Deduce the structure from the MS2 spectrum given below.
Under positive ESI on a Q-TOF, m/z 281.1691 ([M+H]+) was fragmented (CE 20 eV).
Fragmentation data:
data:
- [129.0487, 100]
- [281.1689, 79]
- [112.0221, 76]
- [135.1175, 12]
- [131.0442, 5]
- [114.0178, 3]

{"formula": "C15H24N2OS", "smiles": "Cc1nc(CNC(=O)CCCC2CCCCC2)cs1", "name": "4-cyclohexyl-N-[(2-methyl-1,3-thiazol-4-yl)methyl]butanamide"}
